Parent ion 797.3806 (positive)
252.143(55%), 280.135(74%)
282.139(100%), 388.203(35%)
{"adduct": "[2M+Na]+", "formula": "C24H25N3O2", "smiles": "c1ccc(C)nc1NC(=O)C1CCCN(C(=O)Cc2cccc3ccccc23)C1", "name": "N-(6-methylpyridin-2-yl)-1-[2-(naphthalen-1-yl)acetyl]piperidine-3-carboxamide", "instrument": "Bruker timsTOF Pro 2", "collision_energy": "60 eV", "ccs": "255.8"}
